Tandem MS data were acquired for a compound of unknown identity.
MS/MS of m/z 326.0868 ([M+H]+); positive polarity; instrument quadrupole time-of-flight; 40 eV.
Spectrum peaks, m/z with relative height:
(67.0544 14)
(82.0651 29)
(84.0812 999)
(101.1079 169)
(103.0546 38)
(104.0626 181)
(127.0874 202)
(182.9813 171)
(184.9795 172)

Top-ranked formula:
C14H20BrN3O
Structure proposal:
CC(NC(=O)NC1CCNCC1)c1ccccc1Br
